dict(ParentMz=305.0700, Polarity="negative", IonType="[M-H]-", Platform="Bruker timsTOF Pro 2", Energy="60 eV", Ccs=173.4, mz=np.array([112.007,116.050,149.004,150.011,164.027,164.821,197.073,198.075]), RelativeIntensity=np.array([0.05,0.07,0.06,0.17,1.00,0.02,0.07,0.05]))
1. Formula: C15H15ClN2O3
2. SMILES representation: Cn1c(C(=O)NC2(C(=O)O)CCC2)c(Cl)c2ccccc21
3. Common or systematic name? 1-(3-chloro-1-methyl-1H-indole-2-amido)cyclobutane-1-carboxylic acid
